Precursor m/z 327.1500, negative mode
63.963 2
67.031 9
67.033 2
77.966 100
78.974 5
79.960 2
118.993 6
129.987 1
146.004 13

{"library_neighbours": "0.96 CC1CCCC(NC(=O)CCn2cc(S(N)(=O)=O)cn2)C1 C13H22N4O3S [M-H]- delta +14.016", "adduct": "[M-H]-", "formula": "C14H24N4O3S", "groups": "amide, sulfonamide, pyrazole", "smiles": "CC(C)CCN(C(=O)CCn1cc(S(N)(=O)=O)cn1)C1CC1", "name": "N-cyclopropyl-N-(3-methylbutyl)-3-(4-sulfamoyl-1H-pyrazol-1-yl)propanamide", "instrument": "Bruker timsTOF Pro 2", "collision_energy": "60 eV", "ccs": "174.4"}
